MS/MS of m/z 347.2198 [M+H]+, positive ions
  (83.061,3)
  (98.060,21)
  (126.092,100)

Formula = C17H26N6O2
Fragments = 126.092 C7H12NO+, 98.060 C5H8NO+
Name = N-{[(2S,3S)-4-ethyl-3-(1-methyl-1H-imidazol-2-yl)morpholin-2-yl]methyl}-3-(1H-pyrazol-1-yl)propanamide
Smiles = CCN1CCOC(CNC(=O)CCn2cccn2)C1c1nccn1C
Instrument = Bruker timsTOF Pro 2
Collision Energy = 60 eV
Ccs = 176.3
